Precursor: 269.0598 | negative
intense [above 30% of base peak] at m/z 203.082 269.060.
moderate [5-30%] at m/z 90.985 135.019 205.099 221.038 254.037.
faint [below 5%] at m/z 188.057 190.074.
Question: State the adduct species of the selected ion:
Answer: [M-H]-
Question: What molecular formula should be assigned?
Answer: C11H14N2O4S
Question: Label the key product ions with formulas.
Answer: 254.037 C10H10N2O4S-; 221.038 C10H9N2O2S-; 205.099 C11H13N2O2-; 203.082 C11H11N2O2-; 90.985 C2H3O2S-
Question: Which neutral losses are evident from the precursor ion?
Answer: CH3 (a methyl radical) to 254.037, O2S (sulfur dioxide) to 205.099
Question: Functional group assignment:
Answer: amide; sulfone; methoxy; pyridine
Question: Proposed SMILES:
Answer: COc1ccc(NC(=O)C2CCS(=O)(=O)C2)cn1
Question: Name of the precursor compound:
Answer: N-(6-methoxypyridin-3-yl)-1,1-dioxo-1lambda6-thiolane-3-carboxamide
Question: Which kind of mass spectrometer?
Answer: Bruker timsTOF Pro 2
Question: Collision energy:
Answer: 20 eV
Question: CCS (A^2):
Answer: 182.4
